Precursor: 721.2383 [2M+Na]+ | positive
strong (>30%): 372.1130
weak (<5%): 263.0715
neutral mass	349.1238
formula	C17H17F2N3O3
precursor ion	C34H34F4N6NaO6+
instrument	Bruker timsTOF Pro 2
collision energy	40 eV
ccs	240.3
